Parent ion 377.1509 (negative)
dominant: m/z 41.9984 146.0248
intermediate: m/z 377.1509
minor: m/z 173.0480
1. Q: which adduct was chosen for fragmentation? [M-H]-
2. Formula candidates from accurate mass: C22H22N2O4 (+0.6 ppm), C16H27ClF4O3 (-0.8 ppm), C17H25F3N2O2S (-1.9 ppm); 48 CHNOPSFCl formulas within 5 ppm
3. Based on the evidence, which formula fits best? C22H22N2O4
4. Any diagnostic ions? 41.9984 = cyanate
5. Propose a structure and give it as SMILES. O=C1c2ccccc2C(=O)N1C(C)(C)C(=O)NCc1cccc2c1CCOC2
6. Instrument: Orbitrap ID-X, MSn scans merged into one pseudo-MS2
7. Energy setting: merged NCE 20/30/40/60
